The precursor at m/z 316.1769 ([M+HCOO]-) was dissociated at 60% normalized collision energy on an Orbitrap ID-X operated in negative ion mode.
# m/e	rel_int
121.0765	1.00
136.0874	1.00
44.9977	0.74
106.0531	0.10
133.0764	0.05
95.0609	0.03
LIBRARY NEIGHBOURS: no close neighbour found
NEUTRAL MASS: 271.1797
FORMULA: C15H21N5
FRAGMENTS: 136.0874 C7H10N3-; 133.0764 C8H9N2-; 121.0765 C7H9N2-; 106.0531 C6H6N2-; 95.0609 C5H7N2-
RDBE: 8
GROUPS: piperidine; imidazole; pyrimidine
NAME: 4-ethyl-6-[4-(1H-imidazol-2-yl)piperidin-1-yl]-2-methylpyrimidine
SMILES: CCc1cc(N2CCC(c3ncc[nH]3)CC2)nc(C)n1
